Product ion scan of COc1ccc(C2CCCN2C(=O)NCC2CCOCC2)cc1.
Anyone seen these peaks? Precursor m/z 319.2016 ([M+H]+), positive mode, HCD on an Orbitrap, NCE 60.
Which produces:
55.054[3] 69.070[4] 70.065[100] 81.069[4] 91.054[15] 99.080[10] 105.069[5] 107.049[5] 119.049[6] 121.065[10] 123.024[4] 129.070[4] 131.085[3] 135.044[3] 146.072[14] 161.096[18]
